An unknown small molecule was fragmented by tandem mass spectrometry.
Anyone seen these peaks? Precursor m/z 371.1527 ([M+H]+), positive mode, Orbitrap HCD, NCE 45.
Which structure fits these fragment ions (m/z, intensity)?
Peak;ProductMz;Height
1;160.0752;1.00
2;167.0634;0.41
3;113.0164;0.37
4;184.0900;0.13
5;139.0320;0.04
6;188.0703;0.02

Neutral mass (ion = [M+H]+): 371.1527 - 1.0073 = 370.1454 Da.
With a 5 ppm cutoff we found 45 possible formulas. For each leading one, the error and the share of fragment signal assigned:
C14H23ClN8S -0.2 ppm, 100%
C17H24FN2O4P -0.9 ppm, 100%
C18H24ClFN2O3 -1.4 ppm, 100%
C19H22N4O2S -2.5 ppm, 100%
Fragment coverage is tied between C19H22N4O2S and C14H23ClN8S; the assignment is C19H22N4O2S (-2.5 ppm, RDBE 11).
Key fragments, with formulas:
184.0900 C8H14N3S+, loss of C11H9NO2
167.0634 C8H11N2S+, loss of C11H12N2O2
160.0752 C10H10NO+, loss of C9H13N3OS
139.0320 C6H7N2S+, loss of C13H16N2O2
113.0164 C4H5N2S+, loss of C15H18N2O2
Fragmentation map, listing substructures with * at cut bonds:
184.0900 *NC1CCN(c2nccs2)CC1
167.0634 *C1CCN(c2nccs2)CC1
160.0752 *Cc1c[nH]c2ccc(OC)cc12
Taken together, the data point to c1cc(OC)cc2c(CC(=O)NC3CCN(c4nccs4)CC3)c[nH]c12 (C19H22N4O2S).
